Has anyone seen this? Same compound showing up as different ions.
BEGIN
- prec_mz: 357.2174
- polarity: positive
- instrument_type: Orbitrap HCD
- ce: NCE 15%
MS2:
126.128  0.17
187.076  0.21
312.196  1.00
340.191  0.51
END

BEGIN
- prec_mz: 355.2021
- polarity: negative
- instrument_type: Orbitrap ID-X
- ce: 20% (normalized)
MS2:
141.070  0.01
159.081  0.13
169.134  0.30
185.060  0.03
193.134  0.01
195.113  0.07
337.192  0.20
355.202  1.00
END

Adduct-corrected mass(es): 356.2101 from 357.2174 as [M+H]+, 356.2094 from 355.2021 as [M-H]-.
Formula: C21H28N2O3
Fragments: from the [M-H]- precursor, 337.192 C21H25N2O2-, 195.113 C10H15N2O2-, 185.060 C12H9O2-, 169.134 C9H17N2O-, 159.081 C11H11O-
Smiles: CC1(C)CCC(NC(=O)C2CC23CCOc2ccccc23)(C(N)=O)CC1
